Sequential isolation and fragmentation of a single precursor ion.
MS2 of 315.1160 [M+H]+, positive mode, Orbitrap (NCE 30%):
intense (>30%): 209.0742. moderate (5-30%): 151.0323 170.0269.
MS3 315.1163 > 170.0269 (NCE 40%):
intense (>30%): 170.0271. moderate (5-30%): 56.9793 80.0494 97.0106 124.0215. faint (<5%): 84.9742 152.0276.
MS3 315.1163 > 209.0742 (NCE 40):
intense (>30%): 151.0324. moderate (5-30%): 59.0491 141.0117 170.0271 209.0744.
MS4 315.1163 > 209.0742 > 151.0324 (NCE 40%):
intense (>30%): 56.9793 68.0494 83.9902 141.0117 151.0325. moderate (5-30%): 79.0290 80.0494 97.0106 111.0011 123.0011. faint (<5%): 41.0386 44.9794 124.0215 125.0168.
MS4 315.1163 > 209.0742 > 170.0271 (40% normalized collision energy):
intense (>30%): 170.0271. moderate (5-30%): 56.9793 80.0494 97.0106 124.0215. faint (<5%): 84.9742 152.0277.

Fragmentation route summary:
C17H19N2O2S+ -(C7H6O)-> C10H13N2OS+ -(C3H6O)-> C7H7N2S+
Formula	C17H18N2O2S
Smiles	CC1COc2ccccc2CN1C(=O)c1csc(C2CC2)n1
